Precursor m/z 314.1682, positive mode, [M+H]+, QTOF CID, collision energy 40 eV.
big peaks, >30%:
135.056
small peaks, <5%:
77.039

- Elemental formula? C15H21F2N3O2
- Tentative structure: O=C(NCC(F)(F)C1(O)CCCCC1)c1n[nH]c2c1CCC2
- Chemical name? N-[2,2-difluoro-2-(1-hydroxycyclohexyl)ethyl]-1H,4H,5H,6H-cyclopenta[c]pyrazole-3-carboxamide
